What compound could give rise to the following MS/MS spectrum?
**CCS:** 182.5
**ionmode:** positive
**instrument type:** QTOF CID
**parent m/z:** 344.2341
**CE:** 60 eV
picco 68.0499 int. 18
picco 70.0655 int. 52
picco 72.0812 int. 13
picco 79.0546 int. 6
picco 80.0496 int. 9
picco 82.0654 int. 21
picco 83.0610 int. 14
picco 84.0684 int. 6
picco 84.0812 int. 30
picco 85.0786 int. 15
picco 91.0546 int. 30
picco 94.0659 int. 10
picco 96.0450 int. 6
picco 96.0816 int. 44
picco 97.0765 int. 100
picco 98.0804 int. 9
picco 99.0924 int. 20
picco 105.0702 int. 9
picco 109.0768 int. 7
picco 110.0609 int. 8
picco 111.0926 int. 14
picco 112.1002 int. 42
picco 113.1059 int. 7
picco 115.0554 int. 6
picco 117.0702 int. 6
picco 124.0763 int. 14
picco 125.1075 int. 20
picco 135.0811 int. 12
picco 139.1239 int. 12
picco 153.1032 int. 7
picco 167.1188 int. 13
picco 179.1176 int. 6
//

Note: [M+H]+ assumed; M = 344.2341 - 1.0073 = 343.2268 Da.
Tolerance 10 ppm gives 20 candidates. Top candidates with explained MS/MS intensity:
C17H30FN3O3 -0.9 ppm, 93%
C20H29N3O2 +2.5 ppm, 95%
C13H26FN9O +7.0 ppm, 94%
Preferred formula C20H29N3O2 -- +2.5 ppm, RDBE 8, strongest fragment support.
Identify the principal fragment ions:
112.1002 C6H12N2+, loss of C14H18NO2
97.0765 C5H9N2+, loss of C15H21NO2
96.0816 C6H10N+, loss of C14H20N2O2
91.0546 C7H7+, loss of C13H23N3O2
84.0812 C5H10N+, loss of C15H20N2O2
82.0654 C5H8N+, loss of C15H22N2O2
70.0655 C4H8N+, loss of C16H22N2O2; pyrrolinium (proline/pyrrolidine immonium)
Assign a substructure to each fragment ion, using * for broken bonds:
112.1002 *CCN1CCN(*)CC1
97.0765 *CN1CCN(*)CC1
91.0546 *c1ccccc1C
84.0812 *CCN(*)C1CC1
Name: 1-cyclopropyl-3-{4-[2-(2-methylphenoxy)ethyl]piperazin-1-yl}pyrrolidin-2-one; Formula: C20H29N3O2; SMILES: Cc1ccccc1OCCN1CCN(C2CCN(C3CC3)C2=O)CC1
